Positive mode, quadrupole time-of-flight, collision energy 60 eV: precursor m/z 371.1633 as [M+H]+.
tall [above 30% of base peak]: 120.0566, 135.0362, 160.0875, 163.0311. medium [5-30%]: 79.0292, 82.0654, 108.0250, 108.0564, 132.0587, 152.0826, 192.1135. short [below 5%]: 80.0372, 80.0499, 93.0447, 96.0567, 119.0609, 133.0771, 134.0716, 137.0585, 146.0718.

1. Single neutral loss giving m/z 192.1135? C8H6FN3O
2. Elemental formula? C18H19FN6O2
3. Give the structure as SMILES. COC1CC(CNC(=O)c2cc(F)cc3[nH]cnc23)N(c2ccncn2)C1
4. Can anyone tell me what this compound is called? 6-fluoro-N-{[(2S,4S)-4-methoxy-1-(pyrimidin-4-yl)pyrrolidin-2-yl]methyl}-1H-1,3-benzodiazole-4-carboxamide
